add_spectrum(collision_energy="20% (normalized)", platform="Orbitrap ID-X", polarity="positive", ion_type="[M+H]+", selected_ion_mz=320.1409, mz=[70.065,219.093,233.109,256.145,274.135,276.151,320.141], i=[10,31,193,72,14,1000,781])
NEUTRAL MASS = 319.1332
FORMULA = C16H18FN3O3
RDBE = 9
CLASS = Organoheterocyclic compounds > Quinolines and derivatives > Quinoline carboxylic acids
GROUPS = carboxylic acid, secondary amine, aniline nitrogen, benzene ring, pyridine, piperazine, aryl fluoride
SMILES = CCn1cc(C(=O)O)c(=O)c2cc(F)c(N3CCNCC3)cc21
NAME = norfloxacin
